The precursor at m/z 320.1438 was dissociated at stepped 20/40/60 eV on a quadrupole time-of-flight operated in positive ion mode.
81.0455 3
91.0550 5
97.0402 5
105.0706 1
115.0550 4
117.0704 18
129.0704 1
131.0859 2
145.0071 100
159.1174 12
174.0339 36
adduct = [M+H]+
candidate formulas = C16H21N3O2S (+3.4 ppm), C10H23F2N3O4S (-3.8 ppm), C9H22FN3O8 (-8.1 ppm), C21H21NS (-9.2 ppm); 43 CHNOPSFCl formulas within 10 ppm
formula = C16H21N3O2S
diagnostic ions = 91.0550 = benzyl/tropylium
smiles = Cn1cc(S(=O)(=O)N2CCC(c3ccccc3)C2(C)C)cn1
